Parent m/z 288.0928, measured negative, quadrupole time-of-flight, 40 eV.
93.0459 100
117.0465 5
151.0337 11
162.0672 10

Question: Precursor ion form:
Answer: [M-H]-
Question: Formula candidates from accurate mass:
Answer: C7H14F3N5O4 (+1.0 ppm), C13H15N5OS (+1.2 ppm), C10H16FN5O2S (-2.8 ppm), C10H22ClFNO3P (-3.1 ppm), C14H16N3O2P (+7.1 ppm); 34 CHNOPSFCl formulas within 10 ppm
Question: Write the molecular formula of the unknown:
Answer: C13H15N5OS
Question: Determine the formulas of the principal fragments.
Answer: 162.0672 C8H8N3O-; 151.0337 C7H7N2S-; 93.0459 C5H5N2-
Question: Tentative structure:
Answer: c1(N)nc2c(s1)CC(NC(=O)c1cnnc(C)c1)CC2
